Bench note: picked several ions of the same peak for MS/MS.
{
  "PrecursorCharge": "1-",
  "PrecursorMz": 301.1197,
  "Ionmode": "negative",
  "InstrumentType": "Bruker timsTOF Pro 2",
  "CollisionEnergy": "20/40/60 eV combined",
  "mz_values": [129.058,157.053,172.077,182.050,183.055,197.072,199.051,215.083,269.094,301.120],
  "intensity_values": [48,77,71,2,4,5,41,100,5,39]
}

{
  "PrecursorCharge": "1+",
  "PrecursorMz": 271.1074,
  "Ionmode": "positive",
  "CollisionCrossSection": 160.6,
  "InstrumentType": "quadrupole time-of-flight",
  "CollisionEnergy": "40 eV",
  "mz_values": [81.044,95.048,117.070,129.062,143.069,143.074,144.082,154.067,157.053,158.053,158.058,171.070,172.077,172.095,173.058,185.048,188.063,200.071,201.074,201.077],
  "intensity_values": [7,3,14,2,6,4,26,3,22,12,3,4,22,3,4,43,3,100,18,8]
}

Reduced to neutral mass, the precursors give 302.1270 from 301.1197 as [M-H]-, 302.1263 from 271.1074 as [M+H-CH3OH]+.
formula: C16H18N2O4
fragments: from the [M+H-CH3OH]+ precursor, 200.071 C12H10NO2+, 185.048 C11H7NO2+, 172.077 C11H10NO+, 157.053 C10H7NO+, 144.082 C10H10N+
smiles: c1ccc(OC)cc1-c1c[nH]cc1C(=O)NCCC(=O)OC
